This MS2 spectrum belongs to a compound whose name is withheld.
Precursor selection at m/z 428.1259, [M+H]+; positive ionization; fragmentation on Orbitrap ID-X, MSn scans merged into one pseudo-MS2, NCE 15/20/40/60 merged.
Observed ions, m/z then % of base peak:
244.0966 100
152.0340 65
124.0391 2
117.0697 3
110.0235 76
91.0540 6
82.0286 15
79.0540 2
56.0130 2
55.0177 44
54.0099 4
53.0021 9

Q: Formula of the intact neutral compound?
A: C23H22ClNO5
Q: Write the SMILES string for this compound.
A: CC(OC(=O)CCN1C(=O)C2C3C=CC(C4CC34)C2C1=O)C(=O)c1cccc(Cl)c1
